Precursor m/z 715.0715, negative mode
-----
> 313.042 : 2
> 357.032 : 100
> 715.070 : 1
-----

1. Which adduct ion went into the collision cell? [2M-H]-
2. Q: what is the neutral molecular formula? C14H15ClN2O5S
3. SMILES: CCc1onc(C)c1NS(=O)(=O)c1cc(Cl)cc(C(=O)O)c1C
4. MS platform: Bruker timsTOF Pro 2
5. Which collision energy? 20 eV
6. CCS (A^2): 247.3
